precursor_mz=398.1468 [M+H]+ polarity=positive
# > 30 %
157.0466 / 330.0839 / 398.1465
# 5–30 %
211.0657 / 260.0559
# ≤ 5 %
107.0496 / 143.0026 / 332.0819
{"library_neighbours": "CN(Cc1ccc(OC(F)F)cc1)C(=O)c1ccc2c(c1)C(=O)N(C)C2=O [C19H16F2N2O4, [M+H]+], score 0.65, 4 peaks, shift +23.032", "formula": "C17H21F2N5O2S", "fragments": "330.0839 C12H14F2N5O2S+, 260.0559 C11H12F2NO2S+, 157.0466 C8H7F2O+, 143.0026 C3H3N4OS+", "diagnostic_ions": "107.0496 = hydroxybenzyl", "groups": "amide; thioether; benzene ring", "smiles": "n1nc(SCC(=O)N(C)Cc2ccc(OC(F)F)cc2)n(C2CCCC2)n1", "instrument": "Bruker timsTOF Pro 2", "collision_energy": "20 eV", "ccs": "187.8"}
